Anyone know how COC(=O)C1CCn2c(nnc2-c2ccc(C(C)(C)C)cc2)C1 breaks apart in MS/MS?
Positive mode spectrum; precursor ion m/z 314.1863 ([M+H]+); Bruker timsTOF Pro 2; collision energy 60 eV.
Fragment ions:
144.0816 10.1
198.1033 11.2
224.1191 24.5
238.1349 87.3
284.1404 22.7
298.1555 100.0
CCS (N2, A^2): 182.7
